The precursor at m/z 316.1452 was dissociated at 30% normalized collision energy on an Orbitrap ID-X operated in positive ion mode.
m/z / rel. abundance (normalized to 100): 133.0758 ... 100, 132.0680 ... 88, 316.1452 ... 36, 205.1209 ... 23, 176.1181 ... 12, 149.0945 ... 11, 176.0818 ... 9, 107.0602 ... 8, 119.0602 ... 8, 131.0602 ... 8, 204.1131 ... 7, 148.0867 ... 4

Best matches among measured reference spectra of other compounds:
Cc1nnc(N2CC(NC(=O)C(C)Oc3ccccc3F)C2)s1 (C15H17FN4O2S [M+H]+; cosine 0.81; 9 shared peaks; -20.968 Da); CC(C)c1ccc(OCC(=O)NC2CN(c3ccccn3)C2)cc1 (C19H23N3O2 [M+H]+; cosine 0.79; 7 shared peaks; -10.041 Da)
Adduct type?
[M+H]+
Candidate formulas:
C9H22FN5O4S (+0.9 ppm), C17H18FN3O2 (-1.2 ppm), C11H26ClN3O3S (-1.3 ppm), C9H20ClF2N7O (-2.1 ppm), C11H24Cl2FN5 (-4.3 ppm); 20 CHNOPSFCl formulas within 5 ppm
Which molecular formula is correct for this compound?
C17H18FN3O2
Can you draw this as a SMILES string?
CC(Oc1ccccc1F)C(=O)NC1CN(c2ccccn2)C1
